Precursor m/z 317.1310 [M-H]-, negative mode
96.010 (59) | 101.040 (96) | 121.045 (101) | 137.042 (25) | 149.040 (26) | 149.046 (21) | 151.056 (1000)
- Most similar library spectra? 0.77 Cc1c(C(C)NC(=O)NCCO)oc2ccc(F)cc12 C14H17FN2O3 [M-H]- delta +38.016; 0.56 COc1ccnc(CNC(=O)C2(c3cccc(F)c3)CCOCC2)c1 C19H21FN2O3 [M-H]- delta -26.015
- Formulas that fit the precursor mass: C8H21F2N6O3P (+0.6 ppm), C17H19FN2O3 (+1.0 ppm), C10H19FN8OS (-1.2 ppm), C10H24F2N4OS2 (+7.3 ppm); 45 CHNOPSFCl formulas within 10 ppm
- Formula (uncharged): C17H19FN2O3
- Annotate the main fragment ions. 151.056 C9H8FO-, 121.045 C8H6F-, 101.040 C8H5-
- SMILES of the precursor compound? Cc1c(CNC(=O)C2CCN(C)C(=O)C2)oc2ccc(F)cc12
- Name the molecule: N-[(5-fluoro-3-methyl-1-benzofuran-2-yl)methyl]-1-methyl-2-oxopiperidine-4-carboxamide
- Instrument: Bruker timsTOF Pro 2
- Collision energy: 60 eV
- Collision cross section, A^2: 179.1
